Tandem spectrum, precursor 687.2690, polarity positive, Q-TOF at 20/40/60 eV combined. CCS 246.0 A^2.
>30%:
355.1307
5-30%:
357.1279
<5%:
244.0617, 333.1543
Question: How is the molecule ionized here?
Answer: [2M+Na]+
Question: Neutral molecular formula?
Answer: C14H24N2O5S
Question: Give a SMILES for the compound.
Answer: CCS(=O)(=O)N1CCC(C(=O)NC2CCCC2C(=O)O)CC1
Question: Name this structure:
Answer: rac-(1R,2S)-2-[1-(ethanesulfonyl)piperidine-4-amido]cyclopentane-1-carboxylic acid
